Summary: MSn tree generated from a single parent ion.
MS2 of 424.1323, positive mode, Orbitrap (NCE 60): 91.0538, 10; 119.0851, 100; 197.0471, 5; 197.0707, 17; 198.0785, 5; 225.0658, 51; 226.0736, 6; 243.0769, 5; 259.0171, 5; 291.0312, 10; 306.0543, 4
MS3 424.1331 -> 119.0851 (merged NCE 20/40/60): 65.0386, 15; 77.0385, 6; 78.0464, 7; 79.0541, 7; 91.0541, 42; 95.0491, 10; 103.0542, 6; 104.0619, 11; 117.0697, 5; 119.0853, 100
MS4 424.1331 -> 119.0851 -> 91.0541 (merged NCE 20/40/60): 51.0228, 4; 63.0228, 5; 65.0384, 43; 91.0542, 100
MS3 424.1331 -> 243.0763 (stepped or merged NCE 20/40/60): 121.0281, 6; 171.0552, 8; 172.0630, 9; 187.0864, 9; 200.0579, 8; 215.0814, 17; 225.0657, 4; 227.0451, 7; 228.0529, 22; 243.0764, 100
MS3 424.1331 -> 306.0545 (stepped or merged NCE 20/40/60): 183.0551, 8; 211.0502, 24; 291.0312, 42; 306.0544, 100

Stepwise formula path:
C22H22N3O4S+ -(C13H11N3O4S)-> C9H11+ -(C2H4)-> C7H7+
C22H22N3O4S+ -(C9H10)-> C13H12N3O4S+
Question: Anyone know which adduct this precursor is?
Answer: [M+H]+
Question: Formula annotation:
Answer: C22H21N3O4S
Question: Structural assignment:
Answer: Cc1ccc(CNS(=O)(=O)c2ccc3c(c2)C(=O)N(C)c2ncccc2O3)cc1C
